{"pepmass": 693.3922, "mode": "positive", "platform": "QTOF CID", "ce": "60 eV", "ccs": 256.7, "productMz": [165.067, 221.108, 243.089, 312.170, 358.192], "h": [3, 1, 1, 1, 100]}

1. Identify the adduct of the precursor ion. [2M+Na]+
2. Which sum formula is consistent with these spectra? C18H26FN3O2
3. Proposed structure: CN(CC1CCOC1)C(=O)NC1CCCN(c2ccccc2F)C1
